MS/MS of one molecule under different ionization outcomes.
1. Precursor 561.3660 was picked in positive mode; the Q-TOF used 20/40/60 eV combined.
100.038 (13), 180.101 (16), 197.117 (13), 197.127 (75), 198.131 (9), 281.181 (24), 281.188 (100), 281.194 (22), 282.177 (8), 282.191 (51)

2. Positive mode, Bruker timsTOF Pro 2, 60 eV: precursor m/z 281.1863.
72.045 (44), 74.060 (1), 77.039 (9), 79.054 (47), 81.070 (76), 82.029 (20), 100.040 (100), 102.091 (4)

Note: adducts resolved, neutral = 280.1794 from 561.3660 as [2M+H]+, 280.1790 from 281.1863 as [M+H]+.
formula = C15H24N2O3
fragments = from the [M+H]+ precursor, 100.040 C4H6NO2+; 82.029 C4H4NO+; 81.070 C6H9+; 79.054 C6H7+; 72.045 C3H6NO+
smiles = CCCCC(=O)NC1CCC(N2C(=O)CCC2=O)CC1
